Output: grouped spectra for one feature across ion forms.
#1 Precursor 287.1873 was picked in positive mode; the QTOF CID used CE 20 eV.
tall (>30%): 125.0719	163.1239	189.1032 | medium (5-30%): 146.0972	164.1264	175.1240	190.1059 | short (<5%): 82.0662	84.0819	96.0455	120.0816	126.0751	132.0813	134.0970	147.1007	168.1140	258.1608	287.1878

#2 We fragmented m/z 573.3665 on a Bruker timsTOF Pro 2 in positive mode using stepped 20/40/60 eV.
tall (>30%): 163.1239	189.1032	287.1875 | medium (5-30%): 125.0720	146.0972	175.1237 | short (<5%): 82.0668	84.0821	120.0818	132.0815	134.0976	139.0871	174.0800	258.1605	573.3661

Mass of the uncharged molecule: 286.1800 from 287.1873 as [M+H]+; 286.1796 from 573.3665 as [2M+H]+.
{"formula": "C16H22N4O", "fragments": "from the [2M+H]+ precursor, 287.1875 C16H23N4O+, 189.1032 C11H13N2O+, 163.1239 C10H15N2+, 146.0972 C10H12N+, 125.0720 C6H9N2O+", "name": "N-[(1R,5S,6R)-3-azabicyclo[3.1.0]hexan-6-yl]-1-methyl-2,3,4,5-tetrahydro-1H-1,4-benzodiazepine-4-carboxamide", "smiles": "CN1CCN(C(=O)NC2C3CNCC32)Cc2ccccc21"}
